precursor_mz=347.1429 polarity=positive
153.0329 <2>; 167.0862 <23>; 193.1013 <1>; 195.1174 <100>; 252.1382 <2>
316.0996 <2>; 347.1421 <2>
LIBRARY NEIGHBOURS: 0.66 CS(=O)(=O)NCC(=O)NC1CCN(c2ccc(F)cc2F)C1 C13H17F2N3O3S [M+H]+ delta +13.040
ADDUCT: [M+H]+
FORMULA: C18H22N2O3S
PRECURSOR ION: C18H23N2O3S+
GROUPS: amide, sulfonamide, benzene ring
SMILES: CNS(=O)(=O)CC(=O)NC(C)Cc1ccc(-c2ccccc2)cc1
INSTRUMENT: Bruker timsTOF Pro 2
COLLISION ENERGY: 20 eV
CCS: 182.0
